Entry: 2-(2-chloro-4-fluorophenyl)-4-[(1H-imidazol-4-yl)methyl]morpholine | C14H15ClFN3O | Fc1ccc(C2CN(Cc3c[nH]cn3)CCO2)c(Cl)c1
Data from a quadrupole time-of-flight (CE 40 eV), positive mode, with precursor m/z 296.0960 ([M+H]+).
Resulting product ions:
Faint (<5%) | 133.0660,137.0638,160.0570
Moderate (5-30%) | 109.0445,135.0530,136.0564,137.0602,143.0076,157.0243,161.0622,162.0721,169.0210,170.0179,172.0318,173.0405,182.0160,198.0461
Intense (>30%) | 81.0453,148.0559,216.0593
